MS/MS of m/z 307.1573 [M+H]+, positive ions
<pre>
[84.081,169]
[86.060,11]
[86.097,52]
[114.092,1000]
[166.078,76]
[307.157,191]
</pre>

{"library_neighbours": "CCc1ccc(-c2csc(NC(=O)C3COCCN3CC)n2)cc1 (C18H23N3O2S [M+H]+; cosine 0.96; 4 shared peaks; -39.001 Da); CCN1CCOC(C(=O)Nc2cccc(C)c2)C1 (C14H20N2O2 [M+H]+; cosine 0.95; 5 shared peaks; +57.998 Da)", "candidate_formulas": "C10H22F4N4S (-0.3 ppm), C15H19FN4O2 (+2.7 ppm), C15H22N4OS (-4.6 ppm), C18H26S2 (+7.9 ppm); 26 CHNOPSFCl formulas within 10 ppm", "formula": "C15H19FN4O2", "fragments": "166.078 C8H9FN3+; 114.092 C6H12NO+; 86.097 C5H12N+; 84.081 C5H10N+", "smiles": "CCN1CCOCC1C(=O)Nc1nc2cc(F)ccc2n1C", "name": "4-ethyl-N-(5-fluoro-1-methyl-1H-1,3-benzodiazol-2-yl)morpholine-3-carboxamide", "instrument": "Bruker timsTOF Pro 2", "collision_energy": "20/40/60 eV combined", "ccs": "171.9"}
